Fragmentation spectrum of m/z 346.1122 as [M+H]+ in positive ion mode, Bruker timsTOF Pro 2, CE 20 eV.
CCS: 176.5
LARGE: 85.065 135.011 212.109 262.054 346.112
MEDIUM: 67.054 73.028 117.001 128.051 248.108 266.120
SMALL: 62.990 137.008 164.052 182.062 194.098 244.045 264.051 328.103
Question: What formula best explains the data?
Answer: C15H20FNO5S
Question: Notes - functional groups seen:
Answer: amide, benzene ring, aryl fluoride
Question: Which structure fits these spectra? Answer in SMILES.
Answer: O=C(CCS(C)(=O)=O)Nc1cc(F)ccc1OCC1CCCO1
